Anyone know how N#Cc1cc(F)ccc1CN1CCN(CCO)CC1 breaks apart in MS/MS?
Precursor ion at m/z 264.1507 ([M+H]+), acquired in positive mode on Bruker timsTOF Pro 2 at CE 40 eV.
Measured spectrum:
70.066	5 C4H8N+
84.069	5 C4H8N2+
88.076	8 C4H10NO+
97.077	6 C5H9N2+
99.093	100 C5H11N2+
107.030	8 C7H4F+
134.041	68 C8H5FN+
177.083	6 C10H10FN2+
